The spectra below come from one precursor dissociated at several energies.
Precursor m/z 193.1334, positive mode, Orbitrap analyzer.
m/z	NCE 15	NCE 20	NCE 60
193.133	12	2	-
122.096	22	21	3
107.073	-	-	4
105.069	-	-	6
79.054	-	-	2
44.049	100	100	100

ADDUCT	[M+H]+
FRAGMENTS	122.096 C8H12N+; 44.049 C2H6N+
FORMULA	C11H16N2O
CLASS	Benzenoids > Benzene and substituted derivatives > Xylenes
NAME	tocainide
SMILES	Cc1cccc(C)c1NC(=O)C(C)N
